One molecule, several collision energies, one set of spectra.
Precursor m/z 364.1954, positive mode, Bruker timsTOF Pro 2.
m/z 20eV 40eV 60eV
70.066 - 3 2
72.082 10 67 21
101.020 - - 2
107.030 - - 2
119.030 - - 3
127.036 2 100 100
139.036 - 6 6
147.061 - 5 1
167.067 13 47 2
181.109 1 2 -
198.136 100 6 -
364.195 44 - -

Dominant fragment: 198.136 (C8H16N5O+) at low energy, 127.036 (C7H5F2+) at high energy.
By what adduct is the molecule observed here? [M+H]+
Which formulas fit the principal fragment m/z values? 198.136 C8H16N5O+, 167.067 C10H9F2+, 127.036 C7H5F2+, 72.082 C4H10N+
What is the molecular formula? C18H23F2N5O
SMILES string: CN(C)CCn1ccc(NC(=O)NC2(c3c(F)cccc3F)CCC2)n1
